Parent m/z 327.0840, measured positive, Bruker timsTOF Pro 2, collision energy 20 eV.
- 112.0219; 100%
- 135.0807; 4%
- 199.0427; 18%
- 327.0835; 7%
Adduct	[M+H]+
Formula	C14H18N2O3S2
Fragments	199.0427 C9H11O3S+, 135.0807 C9H11O+, 112.0219 C5H6NS+
Smiles	CCOc1ccc(S(=O)(=O)NC(C)c2nccs2)c(C)c1
